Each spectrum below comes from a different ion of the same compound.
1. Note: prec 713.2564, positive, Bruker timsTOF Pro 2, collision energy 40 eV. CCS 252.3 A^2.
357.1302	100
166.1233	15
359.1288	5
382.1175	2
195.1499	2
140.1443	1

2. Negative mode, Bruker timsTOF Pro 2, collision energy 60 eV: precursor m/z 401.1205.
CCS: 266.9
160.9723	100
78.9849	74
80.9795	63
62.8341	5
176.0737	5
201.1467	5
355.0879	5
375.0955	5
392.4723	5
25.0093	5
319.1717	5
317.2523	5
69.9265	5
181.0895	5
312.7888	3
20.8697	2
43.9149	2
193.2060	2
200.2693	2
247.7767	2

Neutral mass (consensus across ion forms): 356.1246 from 713.2564 as [2M+H]+; 356.1223 from 401.1205 as [M+HCOO]-
{"formula": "C16H24N2O3S2", "fragments": "from the [M+HCOO]- precursor, 160.9723 C5H5O2S2-, 80.9795 C4HS-, 78.9849 CH3O2S-, 25.0093 C2H-", "smiles": "CS(=O)(=O)c1ccc(CNC(=O)N2CCC(C3CCCC3)C2)s1"}
